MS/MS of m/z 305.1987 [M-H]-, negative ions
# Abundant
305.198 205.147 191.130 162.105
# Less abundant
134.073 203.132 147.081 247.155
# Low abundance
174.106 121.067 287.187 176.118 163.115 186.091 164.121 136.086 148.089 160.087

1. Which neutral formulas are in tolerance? C9H26N10S (-0.9 ppm), C16H26N4O2 (+1.3 ppm), C14H31N2O3P (-4.1 ppm), C15H31ClN2O2 (-4.7 ppm), C14H25F3N4 (+9.3 ppm); 11 CHNOPSFCl formulas within 10 ppm
2. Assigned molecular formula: C16H26N4O2
3. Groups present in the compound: alcohol; tertiary amine; piperidine
4. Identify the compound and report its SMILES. OC1(CN2CCCC(c3n[nH]c(C4CC4)n3)C2)CCOCC1
5. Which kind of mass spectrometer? Bruker timsTOF Pro 2
6. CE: 40 eV
7. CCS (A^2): 174.4
